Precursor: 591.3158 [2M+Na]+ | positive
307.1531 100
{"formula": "C16H20N4O", "precursor_ion": "C32H40N8NaO2+", "fragments": "307.1531 C16H20N4NaO+", "rdbe": "9", "instrument": "Bruker timsTOF Pro 2", "collision_energy": "20 eV", "ccs": "238.9"}
